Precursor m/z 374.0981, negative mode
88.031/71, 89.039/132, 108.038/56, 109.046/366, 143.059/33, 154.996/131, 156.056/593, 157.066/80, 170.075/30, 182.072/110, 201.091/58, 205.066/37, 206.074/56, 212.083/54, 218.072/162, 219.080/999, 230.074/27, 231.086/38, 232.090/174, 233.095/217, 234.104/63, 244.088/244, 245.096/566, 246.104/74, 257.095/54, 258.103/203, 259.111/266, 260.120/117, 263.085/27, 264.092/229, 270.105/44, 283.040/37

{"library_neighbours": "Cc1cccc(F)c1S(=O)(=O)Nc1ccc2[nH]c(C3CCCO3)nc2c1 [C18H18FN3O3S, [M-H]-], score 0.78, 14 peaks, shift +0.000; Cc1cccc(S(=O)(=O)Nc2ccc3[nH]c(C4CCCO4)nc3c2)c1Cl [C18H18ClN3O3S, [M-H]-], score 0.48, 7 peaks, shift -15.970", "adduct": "[M-H]-", "candidate_formulas": "C18H18FN3O3S (+0.2 ppm), C18H15F6NO (-1.1 ppm), C13H19ClFN7OS (+2.5 ppm), C17H23ClFNO3S (-4.6 ppm), C14H22N3O5PS (+9.6 ppm); 117 CHNOPSFCl formulas within 10 ppm", "formula": "C18H18FN3O3S", "smiles": "Cc1cccc(S(=O)(=O)Nc2ccc3[nH]c(C4CCCO4)nc3c2)c1F", "name": "2-fluoro-3-methyl-N-[2-(oxolan-2-yl)-1H-1,3-benzodiazol-5-yl]benzene-1-sulfonamide", "instrument": "Bruker timsTOF Pro 2", "collision_energy": "60 eV", "ccs": "190.1"}
